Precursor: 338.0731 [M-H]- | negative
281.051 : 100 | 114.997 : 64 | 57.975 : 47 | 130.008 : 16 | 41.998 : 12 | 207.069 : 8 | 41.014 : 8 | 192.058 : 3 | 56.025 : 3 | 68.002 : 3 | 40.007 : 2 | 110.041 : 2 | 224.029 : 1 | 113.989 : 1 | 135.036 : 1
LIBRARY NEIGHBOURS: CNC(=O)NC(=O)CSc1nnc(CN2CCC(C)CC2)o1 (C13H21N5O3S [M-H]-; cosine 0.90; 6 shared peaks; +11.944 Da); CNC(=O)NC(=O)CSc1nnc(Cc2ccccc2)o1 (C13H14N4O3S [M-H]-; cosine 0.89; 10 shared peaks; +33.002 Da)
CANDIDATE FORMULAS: C13H14FN5O3S (+0.7 ppm), C12H16ClF2N3O4 (+1.9 ppm), C8H17F4N5OS2 (-2.0 ppm), C8H15ClFN9OS (+3.2 ppm), C11H21Cl2F2NO4 (-3.5 ppm); 48 CHNOPSFCl formulas within 5 ppm
FORMULA: C13H14FN5O3S
FRAGMENTS: 281.051 C11H10FN4O2S-, 130.008 C3H4N3OS-, 114.997 C3H3N2OS-, 57.975 CNS-, 41.998 CNO-
SMILES: CNC(=O)NC(=O)CSc1nnc(CNc2ccc(F)cc2)o1
INSTRUMENT: Orbitrap ID-X, MSn scans merged into one pseudo-MS2
COLLISION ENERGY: stepped or merged NCE 15/20/40/60
